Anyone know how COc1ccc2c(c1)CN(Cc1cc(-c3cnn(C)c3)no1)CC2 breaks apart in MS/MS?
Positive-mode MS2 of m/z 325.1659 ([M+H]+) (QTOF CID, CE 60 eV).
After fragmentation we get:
strong (>30%): 91.055 135.081
medium (5-30%): 108.057 115.055 134.073 144.082 147.081 148.089 160.076 161.084 174.092 176.108
CCS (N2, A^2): 186.2
